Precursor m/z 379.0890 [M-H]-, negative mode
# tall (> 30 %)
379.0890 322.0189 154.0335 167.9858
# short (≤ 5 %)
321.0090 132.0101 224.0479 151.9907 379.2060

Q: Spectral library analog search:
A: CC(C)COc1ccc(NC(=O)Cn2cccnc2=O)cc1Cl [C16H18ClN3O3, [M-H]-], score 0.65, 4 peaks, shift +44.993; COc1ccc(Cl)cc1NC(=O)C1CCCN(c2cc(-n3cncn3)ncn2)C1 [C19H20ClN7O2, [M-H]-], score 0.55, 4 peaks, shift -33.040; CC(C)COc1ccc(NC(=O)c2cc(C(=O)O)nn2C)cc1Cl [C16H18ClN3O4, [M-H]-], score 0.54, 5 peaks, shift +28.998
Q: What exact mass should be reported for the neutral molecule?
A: 380.0961
Q: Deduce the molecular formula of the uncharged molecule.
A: C18H21ClN2O3S
Q: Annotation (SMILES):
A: CC(C)COc1ccc(NC(=O)c2cnc(C3CCCO3)s2)cc1Cl
Q: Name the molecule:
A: N-[3-chloro-4-(2-methylpropoxy)phenyl]-2-(oxolan-2-yl)-1,3-thiazole-5-carboxamide
Q: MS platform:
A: Bruker timsTOF Pro 2
Q: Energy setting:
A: stepped 20/40/60 eV
Q: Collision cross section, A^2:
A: 201.8
